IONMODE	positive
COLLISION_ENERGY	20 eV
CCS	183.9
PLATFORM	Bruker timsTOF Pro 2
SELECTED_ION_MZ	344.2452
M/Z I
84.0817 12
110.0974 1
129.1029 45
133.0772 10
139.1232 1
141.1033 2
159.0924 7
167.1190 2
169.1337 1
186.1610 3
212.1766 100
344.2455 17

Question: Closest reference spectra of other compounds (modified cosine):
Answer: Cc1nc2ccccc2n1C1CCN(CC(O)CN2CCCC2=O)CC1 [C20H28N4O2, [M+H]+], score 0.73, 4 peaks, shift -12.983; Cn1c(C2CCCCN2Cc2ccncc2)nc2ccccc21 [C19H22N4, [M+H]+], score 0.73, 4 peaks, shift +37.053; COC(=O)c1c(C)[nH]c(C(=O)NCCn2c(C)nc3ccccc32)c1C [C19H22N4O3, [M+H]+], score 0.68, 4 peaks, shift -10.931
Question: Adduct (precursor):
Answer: [M+H]+
Question: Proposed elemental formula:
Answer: C19H29N5O
Question: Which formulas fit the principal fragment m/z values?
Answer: 212.1766 C11H22N3O+, 159.0924 C10H11N2+, 133.0772 C8H9N2+, 129.1029 C6H13N2O+, 84.0817 C5H10N+
Question: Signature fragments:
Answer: 84.0817 = tetrahydropyridinium (piperidine type)
Question: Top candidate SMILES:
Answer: CC(NC1CCN(CC(=O)N(C)C)CC1)c1nc2ccccc2n1C
